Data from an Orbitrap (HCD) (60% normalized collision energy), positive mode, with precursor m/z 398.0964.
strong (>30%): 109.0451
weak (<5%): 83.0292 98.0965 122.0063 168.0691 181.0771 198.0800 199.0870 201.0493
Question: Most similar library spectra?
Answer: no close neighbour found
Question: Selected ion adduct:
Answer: [M+H]+
Question: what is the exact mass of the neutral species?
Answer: 397.0896
Question: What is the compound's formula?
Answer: C20H16FN3O3S
Question: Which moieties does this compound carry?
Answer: sulfonamide; urea; benzene ring; pyridine; aryl fluoride
Question: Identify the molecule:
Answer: 2-(2-FLUOROBENZYL)-4-(4-METHYLPHENYL)-2H-PYRIDO[2,3-E][1,2,4]THIADIAZIN-3(4H)-ONE 1,1-DIOXIDE
Question: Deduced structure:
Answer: Cc1ccc(N2C(=O)N(Cc3ccccc3F)S(=O)(=O)c3cccnc32)cc1
